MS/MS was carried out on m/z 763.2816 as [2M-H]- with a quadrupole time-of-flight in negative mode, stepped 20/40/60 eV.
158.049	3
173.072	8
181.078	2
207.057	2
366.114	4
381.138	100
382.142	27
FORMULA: C20H19FN4O3
SMILES: COc1ccc(-c2n[nH]cc2C(=O)NCCNC(=O)c2ccc(F)cc2)cc1
